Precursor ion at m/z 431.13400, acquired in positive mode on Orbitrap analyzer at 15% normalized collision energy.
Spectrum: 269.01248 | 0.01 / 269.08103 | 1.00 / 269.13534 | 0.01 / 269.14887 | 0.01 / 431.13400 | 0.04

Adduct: [M+H]+
Candidate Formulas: C13H24F2N6O4S2 (-0.3 ppm), C22H22O9 (+0.8 ppm), C15H28ClN2O8P (-1.1 ppm), C20H27FO5S2 (-3.9 ppm); 128 CHNOPSFCl formulas within 5 ppm
Formula: C22H22O9
Class: Isoflavonoid O-glycosides
Np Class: Shikimates and Phenylpropanoids / Isoflavonoids / Isoflavones
Smiles: COc1ccc(-c2coc3cc(OC4OC(CO)C(O)C(O)C4O)ccc3c2=O)cc1
Name: Ononin
